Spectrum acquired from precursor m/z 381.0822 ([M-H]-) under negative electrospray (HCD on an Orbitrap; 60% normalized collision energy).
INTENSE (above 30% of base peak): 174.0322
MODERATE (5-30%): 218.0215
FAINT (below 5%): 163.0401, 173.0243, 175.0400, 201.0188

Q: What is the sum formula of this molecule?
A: C17H18O10
Q: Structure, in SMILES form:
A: OC1C(CO)OC(Oc2c(C(=O)O)cc(O)c3cccc(O)c23)C(O)C1O
